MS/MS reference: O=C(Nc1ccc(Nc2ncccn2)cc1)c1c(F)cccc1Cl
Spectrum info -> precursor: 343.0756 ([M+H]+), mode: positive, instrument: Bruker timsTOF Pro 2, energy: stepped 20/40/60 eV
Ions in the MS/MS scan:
mass_to_charge: [343.0766, 325.0663, 185.0829, 171.0703, 170.0719, 156.9857, 128.9909, 108.9843]
intensity: [100, 5, 12, 3, 12, 72, 16, 4]
label: ["C17H13ClFN4O+", "C17H11ClFN4+", null, null, null, "C7H3ClFO+", "C6H3ClF+", "C6H2Cl+"]
CCS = 185.6
